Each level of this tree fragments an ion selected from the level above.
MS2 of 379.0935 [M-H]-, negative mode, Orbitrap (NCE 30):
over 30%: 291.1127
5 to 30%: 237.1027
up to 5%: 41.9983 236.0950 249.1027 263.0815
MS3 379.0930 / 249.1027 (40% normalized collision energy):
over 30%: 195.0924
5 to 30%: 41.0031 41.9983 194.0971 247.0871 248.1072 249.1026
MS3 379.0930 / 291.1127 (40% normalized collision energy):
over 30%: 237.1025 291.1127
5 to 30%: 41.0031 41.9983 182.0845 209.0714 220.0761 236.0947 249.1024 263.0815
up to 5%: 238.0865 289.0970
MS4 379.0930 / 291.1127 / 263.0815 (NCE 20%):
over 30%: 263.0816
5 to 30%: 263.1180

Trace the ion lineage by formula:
C20H15N2O6-, minus C4H2O5 gives C16H13N2O-
C20H15N2O6-, minus C2O4 gives C18H15N2O2-, minus C2H4 gives C16H11N2O2-
formula	C20H16N2O6
smiles	O=C(O)C=CC(=O)Nc1ccc(-c2ccc(NC(=O)C=CC(=O)O)cc2)cc1
